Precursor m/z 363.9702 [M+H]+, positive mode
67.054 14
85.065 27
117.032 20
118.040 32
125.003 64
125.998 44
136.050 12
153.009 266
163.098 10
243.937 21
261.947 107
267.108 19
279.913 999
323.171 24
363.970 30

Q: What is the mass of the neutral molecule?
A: 362.9635
Q: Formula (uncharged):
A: C11H11ClIN3O
Q: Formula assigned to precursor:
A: C11H12ClIN3O+
Q: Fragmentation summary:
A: 279.913 C6H4ClIN3+; 118.040 C6H4N3+
Q: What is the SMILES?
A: Clc1ccc2c(n1)c(I)nn2C1CCCCO1
Q: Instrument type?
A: Orbitrap ID-X
Q: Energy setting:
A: NCE 15/20/60 merged
